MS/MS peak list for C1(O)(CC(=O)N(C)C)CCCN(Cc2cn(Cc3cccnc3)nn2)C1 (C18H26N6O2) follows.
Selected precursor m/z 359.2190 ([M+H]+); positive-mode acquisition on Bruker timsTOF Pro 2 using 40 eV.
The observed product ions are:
ABUNDANT (30-100%): 268.1546 [C15H18N5+],244.1451,199.1450 [C10H19N2O2+],181.1342 [C10H17N2O+],169.1345 [C9H17N2O+],145.0770 [C9H9N2+],96.0813 [C6H10N+],92.0499 [C6H6N+]
LESS ABUNDANT (5-30%): 149.1079 [C9H13N2+],144.0691,136.0762 [C8H10NO+],118.0652 [C8H8N+]
Collision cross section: 188.2
